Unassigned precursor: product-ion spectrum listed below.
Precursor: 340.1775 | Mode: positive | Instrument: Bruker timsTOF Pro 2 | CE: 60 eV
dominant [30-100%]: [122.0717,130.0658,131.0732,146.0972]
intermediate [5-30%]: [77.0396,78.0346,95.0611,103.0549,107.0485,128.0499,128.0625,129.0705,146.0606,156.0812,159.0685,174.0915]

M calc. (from [M+H]+): 340.1775 - 1.0073 = 339.1702 Da
formula_candidates=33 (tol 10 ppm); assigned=C18H21N5O2; error=+2.1 ppm; rdbe=11
Assigned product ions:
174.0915 C11H12NO+, loss of C7H10N4O
159.0685 C8H7N4+, loss of C10H15NO2
146.0972 C10H12N+, loss of C8H10N4O2
131.0732 C9H9N+, loss of C9H13N4O2
130.0658 C9H8N+, loss of C9H14N4O2; indolylmethyl (quinolinium)
122.0717 C6H8N3+, loss of C12H14N2O2
78.0346 C5H4N+, loss of C13H18N4O2
Portions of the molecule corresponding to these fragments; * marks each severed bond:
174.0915 *Cc1c[nH]c2cccc(OCC)c12
131.0732 *Cc1c[nH]c2cccc(*)c12
130.0658 *Cc1c[nH]c2cccc(*)c12
122.0717 *C1(c2nnc[nH]2)CCC1
The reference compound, CCOc1cccc2[nH]cc(CC(=O)NC3(c4nnc[nH]4)CCC3)c12, has the formula C18H21N5O2.
